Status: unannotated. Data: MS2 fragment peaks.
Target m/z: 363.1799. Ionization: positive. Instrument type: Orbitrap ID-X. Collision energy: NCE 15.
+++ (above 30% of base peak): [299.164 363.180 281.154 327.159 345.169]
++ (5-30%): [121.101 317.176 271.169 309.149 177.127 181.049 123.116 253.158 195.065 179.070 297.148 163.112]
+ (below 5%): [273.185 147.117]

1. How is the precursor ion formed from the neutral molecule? [M+H]+
2. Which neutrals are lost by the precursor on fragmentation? H4O2 (two waters) to 327.159
3. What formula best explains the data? C20H26O6
4. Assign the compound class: Lipids and lipid-like molecules / Prenol lipids
5. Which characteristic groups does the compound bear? lactone, ketone, alcohol
6. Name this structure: Nodosin
7. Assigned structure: C=C1C(=O)C23CC1CC(O)C2C12COC(O)C1C(C)(C)CCC2OC3=O
8. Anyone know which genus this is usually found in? Isodon
